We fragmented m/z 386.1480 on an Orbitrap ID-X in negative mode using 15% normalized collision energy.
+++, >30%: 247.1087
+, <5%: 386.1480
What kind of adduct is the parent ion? [M-H]-. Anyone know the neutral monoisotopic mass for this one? 387.1543. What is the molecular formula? C18H21N5O5. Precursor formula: C18H20N5O5-. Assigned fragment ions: 247.1087 C13H15N2O3-. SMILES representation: C(NC(=O)N1CCC(C(=O)Nc2ccc3c(c2)OCO3)CC1)c1nc(C)no1.
